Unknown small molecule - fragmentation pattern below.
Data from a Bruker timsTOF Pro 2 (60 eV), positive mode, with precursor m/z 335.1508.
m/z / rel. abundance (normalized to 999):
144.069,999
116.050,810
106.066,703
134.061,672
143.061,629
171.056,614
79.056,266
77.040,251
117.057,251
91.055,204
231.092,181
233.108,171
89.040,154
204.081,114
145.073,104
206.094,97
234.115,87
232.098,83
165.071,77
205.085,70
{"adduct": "[M+H]+", "neutral_mass": "334.1430", "formula": "C19H18N4O2", "groups": "amide; benzene ring; imidazole", "smiles": "CN(Cc1cccc(C(N)=O)c1)C(=O)c1cccc(-n2ccnc2)c1", "name": "N-[(3-carbamoylphenyl)methyl]-3-(1H-imidazol-1-yl)-N-methylbenzamide"}
